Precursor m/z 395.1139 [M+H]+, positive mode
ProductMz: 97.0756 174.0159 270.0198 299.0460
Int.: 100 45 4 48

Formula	C18H17F3N4OS
Fragments	299.0460 C13H10F3N2OS+; 174.0159 C7H3F3NO+; 97.0756 C5H9N2+
Groups	amide, pyridine, thiophene, pyrazole, trifluoromethyl
Smiles	Cc1cc(C)n(C(CNC(=O)c2ccc(C(F)(F)F)nc2)c2ccsc2)n1
Instrument	Orbitrap ID-X
Collision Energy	NCE 30
